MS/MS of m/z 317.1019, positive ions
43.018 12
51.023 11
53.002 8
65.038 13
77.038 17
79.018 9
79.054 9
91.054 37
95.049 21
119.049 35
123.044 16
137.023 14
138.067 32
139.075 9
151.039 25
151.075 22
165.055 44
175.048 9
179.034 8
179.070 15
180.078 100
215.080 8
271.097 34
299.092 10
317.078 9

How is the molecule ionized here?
[M+H]+
Mass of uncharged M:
316.0947
Possible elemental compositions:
C17H16O6 (-0.2 ppm), C12H23Cl2FN2S (+1.0 ppm), C11H17N4O5P (+3.1 ppm); 34 CHNOPSFCl formulas within 5 ppm
Proposed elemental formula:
C17H16O6
Precursor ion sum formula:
C17H17O6+
Q: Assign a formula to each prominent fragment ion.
271.097 C16H15O4+, 180.078 C10H12O3+, 165.055 C9H9O3+, 151.075 C9H11O2+, 151.039 C8H7O3+, 138.067 C8H10O2+, 119.049 C8H7O+, 91.054 C7H7+
2D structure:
COc1ccc(C(=O)COc2ccc3c(c2)OCO3)cc1OC
Instrument:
Orbitrap ID-X, MSn scans merged into one pseudo-MS2
Collision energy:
stepped or merged NCE 20/30/40/60
